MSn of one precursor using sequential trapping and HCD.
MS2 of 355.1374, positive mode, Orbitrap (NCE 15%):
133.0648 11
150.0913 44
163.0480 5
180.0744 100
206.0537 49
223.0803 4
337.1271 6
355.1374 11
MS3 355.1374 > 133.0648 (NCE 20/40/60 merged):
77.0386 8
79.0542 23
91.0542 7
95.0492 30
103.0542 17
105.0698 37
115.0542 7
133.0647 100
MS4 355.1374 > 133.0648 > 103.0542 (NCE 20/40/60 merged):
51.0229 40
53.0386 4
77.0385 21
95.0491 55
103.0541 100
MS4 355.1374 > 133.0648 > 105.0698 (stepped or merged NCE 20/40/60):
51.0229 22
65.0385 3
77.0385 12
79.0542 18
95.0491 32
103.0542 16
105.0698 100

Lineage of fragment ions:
C16H18F3N4O2+ -(C7H9F3N4O)-> C9H9O+ -(CH2O)-> C8H7+
C16H18F3N4O2+ -(C7H9F3N4O)-> C9H9O+ -(CO)-> C8H9+
1. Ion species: [M+H]+
2. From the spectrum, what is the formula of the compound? C16H17F3N4O2
3. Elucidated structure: O=C(NCc1nccn1CC(F)(F)F)NC1c2ccccc2CC1O
